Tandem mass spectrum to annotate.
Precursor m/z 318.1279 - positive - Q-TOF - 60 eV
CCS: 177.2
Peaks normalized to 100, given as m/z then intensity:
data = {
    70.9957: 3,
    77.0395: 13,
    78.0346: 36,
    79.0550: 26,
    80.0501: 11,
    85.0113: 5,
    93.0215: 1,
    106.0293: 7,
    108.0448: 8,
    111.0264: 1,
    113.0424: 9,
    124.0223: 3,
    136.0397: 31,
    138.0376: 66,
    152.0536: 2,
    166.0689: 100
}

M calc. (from [M+H]+): 318.1279 - 1.0073 = 317.1206 Da
48 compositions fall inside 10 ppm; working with C16H19N3O2S (+2.6 ppm; RDBE 9).
The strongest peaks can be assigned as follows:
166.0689 C9H12NS+, loss of C7H8N2O2
138.0376 C7H8NS+, loss of C9H12N2O2
136.0397 C7H6NO2+, loss of C9H14N2S
108.0448 C6H6NO+, loss of C10H14N2OS
106.0293 C6H4NO+, loss of C10H16N2OS
80.0501 C5H6N+, loss of C11H14N2O2S
78.0346 C5H4N+, loss of C11H16N2O2S
Fragment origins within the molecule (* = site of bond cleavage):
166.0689 *CCc1nc2c(s1)CCCC2
138.0376 *c1nc2c(s1)CCCC2
136.0397 *C(=O)c1cccnc1OC
108.0448 *c1cccnc1OC
Identification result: 2-methoxy-N-[2-(4,5,6,7-tetrahydro-1,3-benzothiazol-2-yl)ethyl]pyridine-3-carboxamide (C16H19N3O2S) with SMILES COc1ncccc1C(=O)NCCc1nc2c(s1)CCCC2.
